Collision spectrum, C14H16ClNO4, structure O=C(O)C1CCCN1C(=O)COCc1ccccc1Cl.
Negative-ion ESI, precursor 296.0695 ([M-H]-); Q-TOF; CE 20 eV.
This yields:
112.076;332
114.056;441
125.016;186
126.056;23
154.051;39
170.046;109
171.053;71
181.006;49
296.069;999
